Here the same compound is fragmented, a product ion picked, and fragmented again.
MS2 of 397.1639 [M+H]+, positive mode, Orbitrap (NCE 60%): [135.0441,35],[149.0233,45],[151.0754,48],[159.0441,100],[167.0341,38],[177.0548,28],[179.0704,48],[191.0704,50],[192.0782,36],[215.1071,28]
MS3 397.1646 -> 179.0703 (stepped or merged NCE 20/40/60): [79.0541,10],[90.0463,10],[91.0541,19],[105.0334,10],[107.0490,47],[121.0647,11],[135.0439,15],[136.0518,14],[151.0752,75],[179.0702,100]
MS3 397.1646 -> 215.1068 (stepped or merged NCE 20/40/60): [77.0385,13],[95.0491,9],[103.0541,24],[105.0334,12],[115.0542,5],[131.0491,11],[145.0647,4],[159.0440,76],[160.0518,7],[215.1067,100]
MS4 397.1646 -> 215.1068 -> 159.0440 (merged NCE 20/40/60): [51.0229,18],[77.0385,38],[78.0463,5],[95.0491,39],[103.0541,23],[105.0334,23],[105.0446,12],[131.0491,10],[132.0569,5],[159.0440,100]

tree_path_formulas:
C23H25O6+ -(C13H14O3)-> C10H11O3+
C23H25O6+ -(C9H10O4)-> C14H15O2+ -(C4H8)-> C10H7O2+
1. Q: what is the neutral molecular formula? C23H24O6
2. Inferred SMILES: COc1cc2c(cc1OC)C1C(=O)c3ccc4c(c3OC1CO2)CC(C(C)C)O4
3. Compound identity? Dihydrorotenone
